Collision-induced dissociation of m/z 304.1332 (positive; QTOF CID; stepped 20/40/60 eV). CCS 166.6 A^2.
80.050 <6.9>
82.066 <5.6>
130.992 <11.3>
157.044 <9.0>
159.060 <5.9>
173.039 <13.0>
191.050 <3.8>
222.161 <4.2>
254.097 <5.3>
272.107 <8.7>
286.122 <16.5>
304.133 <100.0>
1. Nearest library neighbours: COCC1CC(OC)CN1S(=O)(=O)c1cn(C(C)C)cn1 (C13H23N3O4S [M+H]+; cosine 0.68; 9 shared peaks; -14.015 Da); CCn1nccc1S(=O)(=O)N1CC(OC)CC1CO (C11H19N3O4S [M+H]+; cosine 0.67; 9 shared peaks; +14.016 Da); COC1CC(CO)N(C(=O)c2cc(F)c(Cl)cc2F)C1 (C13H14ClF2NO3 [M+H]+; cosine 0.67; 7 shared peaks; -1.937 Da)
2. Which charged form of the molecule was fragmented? [M+H]+
3. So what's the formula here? C12H21N3O4S
4. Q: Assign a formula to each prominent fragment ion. 286.122 C12H20N3O3S+, 272.107 C11H18N3O3S+, 254.097 C11H16N3O2S+, 173.039 C6H9N2O2S+, 157.044 C6H9N2OS+, 130.992 C3H3N2O2S+, 82.066 C5H8N+, 80.050 C5H6N+
5. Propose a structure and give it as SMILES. O(C)C1CC(CO)N(S(=O)(=O)c2cn(C(C)C)cn2)C1
